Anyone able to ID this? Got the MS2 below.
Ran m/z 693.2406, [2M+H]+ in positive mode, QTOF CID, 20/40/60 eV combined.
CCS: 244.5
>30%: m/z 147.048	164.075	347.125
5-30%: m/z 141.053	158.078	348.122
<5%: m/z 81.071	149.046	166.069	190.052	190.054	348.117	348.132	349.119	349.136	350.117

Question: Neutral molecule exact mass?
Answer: 346.1163
Question: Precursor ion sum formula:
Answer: C30H41F4N4O6S2+
Question: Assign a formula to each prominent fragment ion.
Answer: 164.075 C6H14NO2S+, 158.078 C8H10F2N+
Question: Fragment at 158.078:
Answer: C8H10F2N+
Question: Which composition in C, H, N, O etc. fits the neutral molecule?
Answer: C15H20F2N2O3S
Question: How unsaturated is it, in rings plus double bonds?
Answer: 6
Question: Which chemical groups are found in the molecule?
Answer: sulfone; urea; benzene ring; aryl fluoride
Question: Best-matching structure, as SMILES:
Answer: O=C(NCCc1c(F)cccc1F)NCC1CCS(=O)(=O)CC1
